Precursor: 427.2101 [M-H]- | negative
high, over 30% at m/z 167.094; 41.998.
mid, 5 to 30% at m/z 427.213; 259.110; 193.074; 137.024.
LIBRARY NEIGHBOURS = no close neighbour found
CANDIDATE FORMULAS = C21H28N6O4 (+0.4 ppm), C21H34ClFN4S (-0.7 ppm), C26H33FO2S (-2.7 ppm), C20H41ClO3S2 (-2.8 ppm); 55 CHNOPSFCl formulas within 5 ppm
FORMULA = C21H28N6O4
FRAGMENTS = 259.110 C14H15N2O3-; 193.074 C8H9N4O2-; 167.094 C7H11N4O-; 41.998 CNO-
DIAGNOSTIC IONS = 41.998 = cyanate
RDBE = 11
GROUPS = amide, urea, benzene ring, pyrazole
SMILES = CNC(=O)Cn1nc(NC(=O)NC(C)c2ccc(OCC(=O)NC3CC3)cc2)cc1C
INSTRUMENT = Orbitrap ID-X
COLLISION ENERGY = NCE 15%
